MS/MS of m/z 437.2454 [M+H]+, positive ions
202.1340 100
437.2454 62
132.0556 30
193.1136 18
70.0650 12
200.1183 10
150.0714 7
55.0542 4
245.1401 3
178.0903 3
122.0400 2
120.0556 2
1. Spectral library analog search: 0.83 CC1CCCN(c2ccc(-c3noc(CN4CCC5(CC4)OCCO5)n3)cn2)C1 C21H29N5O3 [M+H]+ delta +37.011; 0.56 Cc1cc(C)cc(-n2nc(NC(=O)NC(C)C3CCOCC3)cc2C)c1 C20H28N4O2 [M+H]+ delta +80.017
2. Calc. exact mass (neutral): 436.2387
3. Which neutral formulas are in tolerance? C24H29FN6O (-1.3 ppm), C27H28N6 (+1.3 ppm), C13H34F2N8O4S (-2.4 ppm), C18H34ClF5N4 (-2.5 ppm), C31H32O2 (-4.8 ppm); 51 CHNOPSFCl formulas within 5 ppm
4. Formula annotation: C24H29FN6O
5. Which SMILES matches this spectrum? CC1CCN(c2ccc(-c3noc(CN4CCN(c5ccccc5F)CC4)n3)cn2)CC1
6. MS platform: Orbitrap ID-X
7. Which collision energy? stepped or merged NCE 20/45/60
